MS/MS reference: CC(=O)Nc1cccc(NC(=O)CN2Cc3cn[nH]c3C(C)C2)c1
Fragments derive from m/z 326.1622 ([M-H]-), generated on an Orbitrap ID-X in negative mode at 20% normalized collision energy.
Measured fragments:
big peaks, > 30 %: 326.1617 [C17H20N5O2-]. mid-size peaks, 5–30 %: 284.1511 [C15H18N5O-], 206.0927 [C10H12N3O2-], 149.0714 [C8H9N2O-], 176.0822 [C9H10N3O-]. small peaks, ≤ 5 %: 218.0927 [C11H12N3O2-], 175.0506 [C9H7N2O2-].
